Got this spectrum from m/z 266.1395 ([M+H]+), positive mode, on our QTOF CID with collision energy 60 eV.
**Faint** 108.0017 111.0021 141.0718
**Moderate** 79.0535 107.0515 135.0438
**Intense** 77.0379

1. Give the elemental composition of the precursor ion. C14H20NO4+
2. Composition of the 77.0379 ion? C6H5+
3. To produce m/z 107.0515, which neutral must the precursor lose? C7H13NO3
4. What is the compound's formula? C14H19NO4
5. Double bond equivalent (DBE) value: 6
6. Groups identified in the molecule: ester; amide; phenol; benzene ring
7. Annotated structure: c1cc(C(=O)OCC(=O)NC(C)(C)C)c(O)cc1C
